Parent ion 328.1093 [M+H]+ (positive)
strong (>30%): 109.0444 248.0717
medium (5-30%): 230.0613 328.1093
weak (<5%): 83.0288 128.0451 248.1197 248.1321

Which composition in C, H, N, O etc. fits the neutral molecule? C17H14FN3O3. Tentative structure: Cc1cc(NC(=O)c2cccn(Cc3ccccc3F)c2=O)no1. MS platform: Orbitrap ID-X. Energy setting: stepped or merged NCE 20/30/60.
